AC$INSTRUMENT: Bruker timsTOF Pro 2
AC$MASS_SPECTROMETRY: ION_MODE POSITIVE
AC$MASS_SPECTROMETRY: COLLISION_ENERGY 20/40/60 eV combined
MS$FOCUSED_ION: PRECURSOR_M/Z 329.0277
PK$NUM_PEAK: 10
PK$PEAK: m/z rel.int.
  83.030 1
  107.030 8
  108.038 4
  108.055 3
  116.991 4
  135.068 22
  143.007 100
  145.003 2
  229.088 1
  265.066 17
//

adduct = [M+H]+
neutral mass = 328.0197
formula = C12H10ClFN4O2S
groups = aniline nitrogen, nitrile, sulfonamide, benzene ring, pyrazole, aryl fluoride, aryl chloride
smiles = Cn1cc(C#N)c(NS(=O)(=O)Cc2ccc(Cl)c(F)c2)n1
